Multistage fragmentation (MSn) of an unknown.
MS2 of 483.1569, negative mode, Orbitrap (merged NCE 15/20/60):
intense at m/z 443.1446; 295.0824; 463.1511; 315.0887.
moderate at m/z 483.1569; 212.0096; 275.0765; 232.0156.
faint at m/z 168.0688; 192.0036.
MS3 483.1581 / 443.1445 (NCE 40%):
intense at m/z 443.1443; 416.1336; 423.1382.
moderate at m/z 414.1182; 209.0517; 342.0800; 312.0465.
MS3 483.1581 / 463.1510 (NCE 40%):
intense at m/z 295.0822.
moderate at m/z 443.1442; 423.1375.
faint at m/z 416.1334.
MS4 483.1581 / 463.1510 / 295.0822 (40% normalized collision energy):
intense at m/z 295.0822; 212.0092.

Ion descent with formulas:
C24H22F3N6S-, minus F2H2 gives C24H20FN6S-
C24H22F3N6S-, minus FH gives C24H21F2N6S-, minus C11H8N2 gives C13H13F2N4S-
What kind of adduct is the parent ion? [M-H]-. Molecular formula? C24H23F3N6S. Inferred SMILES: Cc1c(CN2CCC(Nc3ncnc4sc(CC(F)(F)F)cc34)CC2)ccc2[nH]c(C#N)cc12.
